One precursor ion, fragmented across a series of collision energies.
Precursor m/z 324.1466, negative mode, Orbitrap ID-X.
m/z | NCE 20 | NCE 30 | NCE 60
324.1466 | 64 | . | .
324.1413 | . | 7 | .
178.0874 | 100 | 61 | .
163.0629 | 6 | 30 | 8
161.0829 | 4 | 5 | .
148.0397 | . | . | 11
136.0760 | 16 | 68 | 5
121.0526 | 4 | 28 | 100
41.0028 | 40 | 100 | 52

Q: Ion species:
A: [M-H]-
Q: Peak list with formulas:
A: 178.0874 C10H12NO2-, 148.0397 C8H6NO2-, 41.0028 C2HO-
Q: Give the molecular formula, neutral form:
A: C17H19N5O2
Q: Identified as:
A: 3-({IMIDAZO[1,2-A]PYRAZIN-3-YL}AMINO)-N-(4-METHOXY-2-METHYLPHENYL)PROPANAMIDE
Q: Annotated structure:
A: c12cnccn1c(NCCC(=O)Nc1ccc(OC)cc1C)cn2
